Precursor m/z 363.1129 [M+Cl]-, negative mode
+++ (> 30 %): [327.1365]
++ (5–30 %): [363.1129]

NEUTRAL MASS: 328.1448
FORMULA: C16H17FN6O
FRAGMENTS: 327.1365 C16H16FN6O-
NEUTRAL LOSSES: ClH (hydrogen chloride) to 327.1365
SMILES: Cc1nc(N(C)CC2CN(c3ccc(C#N)cn3)C2)[nH]c(=O)c1F
INSTRUMENT: Orbitrap ID-X
COLLISION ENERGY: NCE 15%
